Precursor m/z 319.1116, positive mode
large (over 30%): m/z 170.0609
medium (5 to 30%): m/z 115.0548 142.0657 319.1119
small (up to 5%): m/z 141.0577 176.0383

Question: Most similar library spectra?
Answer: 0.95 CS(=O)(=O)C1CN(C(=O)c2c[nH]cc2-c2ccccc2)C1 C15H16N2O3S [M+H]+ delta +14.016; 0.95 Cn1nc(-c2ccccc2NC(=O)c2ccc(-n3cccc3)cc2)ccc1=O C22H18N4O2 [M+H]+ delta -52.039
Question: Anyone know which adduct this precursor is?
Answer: [M+H]+
Question: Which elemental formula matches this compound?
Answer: C16H18N2O3S
Question: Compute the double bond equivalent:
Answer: 9
Question: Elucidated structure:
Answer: CS(=O)(=O)C1CCN(C(=O)c2c[nH]cc2-c2ccccc2)C1
Question: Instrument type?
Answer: Bruker timsTOF Pro 2
Question: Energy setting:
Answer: 20/40/60 eV combined
Question: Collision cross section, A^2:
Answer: 171.4
